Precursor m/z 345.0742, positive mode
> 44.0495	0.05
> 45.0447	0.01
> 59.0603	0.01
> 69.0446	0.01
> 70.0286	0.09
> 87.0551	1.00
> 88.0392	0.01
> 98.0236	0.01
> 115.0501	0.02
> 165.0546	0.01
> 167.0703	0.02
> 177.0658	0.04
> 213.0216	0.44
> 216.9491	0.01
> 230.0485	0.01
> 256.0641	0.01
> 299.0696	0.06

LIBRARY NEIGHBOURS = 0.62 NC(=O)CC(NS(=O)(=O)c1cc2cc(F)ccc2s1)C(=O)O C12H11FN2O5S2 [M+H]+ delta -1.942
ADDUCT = [M+H]+
FORMULA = C13H16N2O7S
FRAGMENTS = 299.0696 C12H15N2O5S+, 213.0216 C9H9O4S+, 87.0551 C3H7N2O+, 70.0286 C3H4NO+, 44.0495 C2H6N+
NEUTRAL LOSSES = CH2O2 (formic acid (or H2O + CO)) to 299.0696
GROUPS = carboxylic acid, amide, sulfonamide, benzene ring
SMILES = O=S(=O)(NC(CC(N)=O)C(=O)O)c1ccc2c(c1)OCCCO2
INSTRUMENT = Orbitrap ID-X
COLLISION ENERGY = NCE 20
